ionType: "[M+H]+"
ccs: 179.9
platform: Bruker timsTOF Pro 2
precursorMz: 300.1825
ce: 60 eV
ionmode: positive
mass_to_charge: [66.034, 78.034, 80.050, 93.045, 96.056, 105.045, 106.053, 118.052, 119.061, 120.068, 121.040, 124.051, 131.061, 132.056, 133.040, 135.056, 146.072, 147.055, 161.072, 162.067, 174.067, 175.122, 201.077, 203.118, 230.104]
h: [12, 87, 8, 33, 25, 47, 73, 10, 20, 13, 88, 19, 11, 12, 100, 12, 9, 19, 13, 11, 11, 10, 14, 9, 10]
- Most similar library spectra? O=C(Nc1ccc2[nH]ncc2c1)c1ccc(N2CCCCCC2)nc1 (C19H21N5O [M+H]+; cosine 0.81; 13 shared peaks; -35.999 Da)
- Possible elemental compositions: C13H22FN5O2 (-1.8 ppm), C16H21N5O (+2.0 ppm), C10H23F2N5O3 (-5.6 ppm), C9H26N5O4P (+10.0 ppm); 17 CHNOPSFCl formulas within 10 ppm
- Chemical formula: C16H21N5O
- Fragment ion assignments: 133.040 C7H5N2O+; 121.040 C6H5N2O+; 106.053 C6H6N2+; 105.045 C6H5N2+; 78.034 C5H4N+
- SMILES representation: c1nn(C)cc1NC(=O)c1ccc(N2CCCCCC2)nc1
